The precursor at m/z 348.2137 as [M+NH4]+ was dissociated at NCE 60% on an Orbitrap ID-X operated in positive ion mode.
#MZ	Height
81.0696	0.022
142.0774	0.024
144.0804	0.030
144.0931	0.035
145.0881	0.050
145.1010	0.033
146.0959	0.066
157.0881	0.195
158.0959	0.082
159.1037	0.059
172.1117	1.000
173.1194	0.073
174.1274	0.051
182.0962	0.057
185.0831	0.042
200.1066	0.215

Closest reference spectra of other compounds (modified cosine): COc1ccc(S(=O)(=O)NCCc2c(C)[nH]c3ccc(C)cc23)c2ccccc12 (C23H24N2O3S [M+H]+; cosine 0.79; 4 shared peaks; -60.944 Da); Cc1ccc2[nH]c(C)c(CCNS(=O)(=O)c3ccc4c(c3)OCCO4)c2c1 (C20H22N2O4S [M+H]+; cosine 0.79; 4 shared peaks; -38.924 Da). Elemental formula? C16H22N6O2. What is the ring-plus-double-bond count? 9. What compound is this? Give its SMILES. COC(=O)N1CCCC(Nc2nnn(C)n2)c2cc(C)cc(C)c21.
